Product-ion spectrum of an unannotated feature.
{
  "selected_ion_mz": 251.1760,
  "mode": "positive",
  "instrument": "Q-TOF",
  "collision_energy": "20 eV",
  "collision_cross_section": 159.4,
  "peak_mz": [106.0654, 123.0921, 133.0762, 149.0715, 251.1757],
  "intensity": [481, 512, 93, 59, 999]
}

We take [M+H]+, so the intact neutral weighs 251.1760 - 1.0073 = 250.1687 Da.
Q: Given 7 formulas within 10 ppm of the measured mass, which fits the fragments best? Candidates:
C7H22N8S -0.4 ppm, 0%
C14H22N2O2 +2.4 ppm, 100%
C7H19FN8O +8.5 ppm, 13%
Fragment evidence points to C14H22N2O2; deviation +2.4 ppm, 5 rings plus double bonds.
Main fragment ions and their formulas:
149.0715 C8H9N2O+, loss of C6H14O
133.0762 C8H9N2+, loss of C6H14O2
123.0921 C7H11N2+, loss of C7H12O2
106.0654 C7H8N+, loss of C7H15NO2
Fragment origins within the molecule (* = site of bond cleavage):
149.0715 *C(=O)NCCc1ccccn1
123.0921 *NCCc1ccccn1
106.0654 *CCc1ccccn1
Structure: CCC(C)(C)C(O)C(=O)NCCc1ccccn1 (C14H22N2O2).
Positional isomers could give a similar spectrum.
